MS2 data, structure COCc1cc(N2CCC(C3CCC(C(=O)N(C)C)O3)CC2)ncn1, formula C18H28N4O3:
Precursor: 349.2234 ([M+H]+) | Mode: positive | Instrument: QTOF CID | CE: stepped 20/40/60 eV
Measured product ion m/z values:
72.0444:2[C3H6NO+] 93.0453:3[C5H5N2+] 121.0640:3[C8H9O+] 122.0719:4[C6H8N3+] 148.0882:2[C8H10N3+] 152.0826:21[C7H10N3O+] 166.0980:3[C8H12N3O+] 174.1026:2[C10H12N3+] 200.1187:3[C12H14N3+] 234.1606:2[C13H20N3O+] 244.1449:2[C14H18N3O+] 248.1759:4[C14H22N3O+] 276.1713:26[C15H22N3O2+] 349.2242:100[C18H29N4O3+]
